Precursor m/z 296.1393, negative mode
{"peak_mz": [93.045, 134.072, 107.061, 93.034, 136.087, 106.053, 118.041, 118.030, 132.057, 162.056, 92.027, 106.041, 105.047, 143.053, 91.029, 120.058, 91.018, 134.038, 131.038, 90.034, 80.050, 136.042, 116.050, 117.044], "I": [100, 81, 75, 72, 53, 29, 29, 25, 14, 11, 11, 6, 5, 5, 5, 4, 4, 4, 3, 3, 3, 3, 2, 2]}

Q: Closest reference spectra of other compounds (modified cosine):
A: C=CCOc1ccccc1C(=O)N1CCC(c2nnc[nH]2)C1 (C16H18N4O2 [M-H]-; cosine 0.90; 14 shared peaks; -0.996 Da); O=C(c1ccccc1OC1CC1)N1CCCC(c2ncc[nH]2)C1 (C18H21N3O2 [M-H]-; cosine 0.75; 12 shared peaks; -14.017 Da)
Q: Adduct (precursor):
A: [M-H]-
Q: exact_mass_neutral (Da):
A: 297.1477
Q: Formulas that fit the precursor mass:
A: C11H24ClN3O4 (+3.5 ppm), C17H19N3O2 (-3.9 ppm), C11H25Cl2N5 (-7.2 ppm), C14H20FN3O3 (-7.7 ppm), C15H24NO3P (-9.4 ppm); 21 CHNOPSFCl formulas within 10 ppm
Q: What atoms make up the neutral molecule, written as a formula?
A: C17H19N3O2
Q: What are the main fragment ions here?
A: 136.087 C7H10N3-; 134.072 C7H8N3-; 118.041 C6H4N3-; 118.030 C7H4NO-; 107.061 C6H7N2-; 106.053 C6H6N2-; 93.045 C5H5N2-; 93.034 C6H5O-
Q: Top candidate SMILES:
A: C=CCOc1ccccc1C(=O)N1CCC(c2ncc[nH]2)C1
Q: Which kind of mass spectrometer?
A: Bruker timsTOF Pro 2
Q: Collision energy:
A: 60 eV
Q: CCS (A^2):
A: 170.5
